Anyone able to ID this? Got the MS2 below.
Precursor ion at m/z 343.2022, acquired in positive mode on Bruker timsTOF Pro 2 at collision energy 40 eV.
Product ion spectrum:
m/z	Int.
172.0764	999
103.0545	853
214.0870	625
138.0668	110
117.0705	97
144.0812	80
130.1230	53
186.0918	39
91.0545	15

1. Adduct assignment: [M+H]+
2. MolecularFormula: C20H26N2O3
3. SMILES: CCN(CC1CCOC1)C(=O)CCc1nc(C)c(-c2ccccc2)o1
